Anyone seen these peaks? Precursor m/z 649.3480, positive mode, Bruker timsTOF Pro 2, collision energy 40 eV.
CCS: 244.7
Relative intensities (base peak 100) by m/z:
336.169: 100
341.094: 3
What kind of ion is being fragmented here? [2M+Na]+
What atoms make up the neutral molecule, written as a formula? C18H23N3O2
Main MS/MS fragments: 336.169 C18H23N3NaO2+
